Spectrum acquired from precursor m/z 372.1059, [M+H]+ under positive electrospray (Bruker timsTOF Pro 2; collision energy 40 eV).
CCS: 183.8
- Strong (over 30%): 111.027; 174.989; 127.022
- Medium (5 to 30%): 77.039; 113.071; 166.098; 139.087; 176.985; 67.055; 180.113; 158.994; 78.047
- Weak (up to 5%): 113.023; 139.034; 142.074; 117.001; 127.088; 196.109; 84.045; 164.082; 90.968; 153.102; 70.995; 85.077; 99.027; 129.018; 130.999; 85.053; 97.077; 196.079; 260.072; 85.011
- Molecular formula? C15H21N3O4S2
- SMILES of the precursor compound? Cc1cc(S(=O)(=O)N2CCOC(c3nnc(C(C)C)o3)C2)c(C)s1
